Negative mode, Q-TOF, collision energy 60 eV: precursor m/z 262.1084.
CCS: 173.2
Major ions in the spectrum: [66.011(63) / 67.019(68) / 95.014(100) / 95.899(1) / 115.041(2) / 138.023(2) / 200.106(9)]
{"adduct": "[M-H]-", "neutral_mass": "263.1158", "precursor_ion": "C14H16NO4-", "fragments": "95.014 C5H3O2-, 67.019 C4H3O-, 66.011 C4H2O-", "formula": "C14H17NO4", "rdbe": "7", "groups": "carboxylic acid, amide, pyrrolidine, furan", "smiles": "O=C(O)C1CC2CCCCC2N1C(=O)c1ccco1", "name": "1-(furan-2-carbonyl)-octahydro-1H-indole-2-carboxylic acid"}
